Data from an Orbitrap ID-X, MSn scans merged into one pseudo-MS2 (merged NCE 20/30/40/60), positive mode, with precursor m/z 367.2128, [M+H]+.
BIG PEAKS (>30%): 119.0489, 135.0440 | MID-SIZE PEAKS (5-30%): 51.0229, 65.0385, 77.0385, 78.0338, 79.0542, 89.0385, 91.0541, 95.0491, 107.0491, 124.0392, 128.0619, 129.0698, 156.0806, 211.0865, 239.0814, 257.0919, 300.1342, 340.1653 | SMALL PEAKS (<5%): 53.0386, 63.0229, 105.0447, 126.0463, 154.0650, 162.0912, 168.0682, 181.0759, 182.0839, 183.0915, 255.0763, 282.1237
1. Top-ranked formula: C21H26N4O2
2. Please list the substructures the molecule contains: amide; benzene ring; pyridine; piperidine
3. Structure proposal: CCNC(=O)c1ccc(NCc2cccc(C(=O)N3CCCCC3)c2)nc1
